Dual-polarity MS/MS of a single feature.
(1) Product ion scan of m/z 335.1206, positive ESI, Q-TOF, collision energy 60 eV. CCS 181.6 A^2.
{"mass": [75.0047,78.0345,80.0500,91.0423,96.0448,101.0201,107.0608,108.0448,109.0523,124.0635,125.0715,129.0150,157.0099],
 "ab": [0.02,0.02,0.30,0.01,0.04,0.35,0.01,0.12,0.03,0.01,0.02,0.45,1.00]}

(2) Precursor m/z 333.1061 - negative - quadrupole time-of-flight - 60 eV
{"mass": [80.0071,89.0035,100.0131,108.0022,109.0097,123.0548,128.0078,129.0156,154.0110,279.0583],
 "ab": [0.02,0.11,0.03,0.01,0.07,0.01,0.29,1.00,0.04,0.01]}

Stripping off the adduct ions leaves 334.1133 from 335.1206 as [M+H]+, 334.1134 from 333.1061 as [M-H]-.
Q: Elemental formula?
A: C17H16F2N2O3
Q: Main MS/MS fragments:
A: from the [M+H]+ precursor, 157.0099 C7H3F2O2+, 129.0150 C6H3F2O+, 108.0448 C6H6NO+, 101.0201 C5H3F2+, 80.0500 C5H6N+
Q: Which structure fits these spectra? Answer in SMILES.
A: O=C(NCc1ccnc(OC2CCC2)c1)c1cc(F)c(O)c(F)c1
